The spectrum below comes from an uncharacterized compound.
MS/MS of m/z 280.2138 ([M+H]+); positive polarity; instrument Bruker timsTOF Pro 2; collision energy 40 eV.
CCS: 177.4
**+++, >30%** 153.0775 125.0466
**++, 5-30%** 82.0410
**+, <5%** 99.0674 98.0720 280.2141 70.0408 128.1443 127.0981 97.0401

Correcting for [M+H]+, the parent compound comes out at 280.2138 - 1.0073 = 279.2065 Da.
The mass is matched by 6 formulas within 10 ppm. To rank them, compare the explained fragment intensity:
C14H25N5O +2.2 ppm, 100%
C12H30N3O2P -3.7 ppm, 93%
C13H30ClN3O -4.4 ppm, 90%
C13H29NO5 +7.0 ppm, 90%
Since C14H25N5O explains more fragment intensity than any rival, it was chosen (+2.2 ppm, RDBE 5).
Annotated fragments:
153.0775 C6H9N4O+, loss of C8H17N
125.0466 C4H5N4O+, loss of C10H21N
99.0674 C3H7N4+, loss of C11H19NO
98.0720 C4H8N3+, loss of C10H18N2O
82.0410 C3H4N3+, loss of C11H22N2O
The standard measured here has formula C14H25N5O and structure CCn1nncc1CNC(=O)NC1CC1CC(C)(C)C.
